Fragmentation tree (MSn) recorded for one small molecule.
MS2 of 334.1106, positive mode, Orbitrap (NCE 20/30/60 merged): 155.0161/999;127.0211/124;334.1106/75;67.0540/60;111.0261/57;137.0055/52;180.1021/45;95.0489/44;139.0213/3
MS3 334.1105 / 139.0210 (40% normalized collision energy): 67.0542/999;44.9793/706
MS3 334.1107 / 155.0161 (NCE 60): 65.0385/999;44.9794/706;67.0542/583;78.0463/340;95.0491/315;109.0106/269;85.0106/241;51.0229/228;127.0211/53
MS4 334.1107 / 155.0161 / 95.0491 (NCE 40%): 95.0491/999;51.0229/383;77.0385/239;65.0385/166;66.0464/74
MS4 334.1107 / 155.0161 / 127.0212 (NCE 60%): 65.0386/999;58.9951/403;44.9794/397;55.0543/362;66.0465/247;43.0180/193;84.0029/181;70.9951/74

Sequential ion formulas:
C17H20NO4S+, minus C10H13NO3 gives C7H7OS+
C17H20NO4S+, minus C10H13NO2 gives C7H7O2S+, minus COS gives C6H7O+
C17H20NO4S+, minus C10H13NO2 gives C7H7O2S+, minus CO gives C6H7OS+
adduct	[M+H]+
formula	C17H19NO4S
smiles	Cc1sc(C(=O)O)cc1CN(C)CC1COc2ccccc2O1
